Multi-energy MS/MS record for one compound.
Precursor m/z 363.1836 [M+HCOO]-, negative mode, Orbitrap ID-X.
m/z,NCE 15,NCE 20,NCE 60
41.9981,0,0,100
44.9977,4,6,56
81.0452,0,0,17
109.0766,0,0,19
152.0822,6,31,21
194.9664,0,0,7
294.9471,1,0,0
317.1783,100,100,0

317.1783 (C17H22FN4O-) is most intense at low collision energy but is overtaken by 41.9981 (CNO-) at high collision energy.
1. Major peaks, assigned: 317.1783 C17H22FN4O-, 152.0822 C7H10N3O-, 109.0766 C6H9N2-, 81.0452 C4H5N2-, 41.9981 CNO-
2. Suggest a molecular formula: C17H23FN4O
3. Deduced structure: CCCc1cc(C(=O)NCC(c2cccc(F)c2)N(C)C)n[nH]1
